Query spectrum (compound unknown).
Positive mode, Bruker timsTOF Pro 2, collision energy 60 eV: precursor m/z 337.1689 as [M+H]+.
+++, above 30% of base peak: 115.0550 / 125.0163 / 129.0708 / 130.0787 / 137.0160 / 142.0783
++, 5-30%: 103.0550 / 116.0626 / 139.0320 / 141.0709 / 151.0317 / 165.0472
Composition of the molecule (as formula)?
C18H25ClN2O2
Structure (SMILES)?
CNCC1CCN(C(=O)C2(c3cccc(Cl)c3)CCOCC2)C1
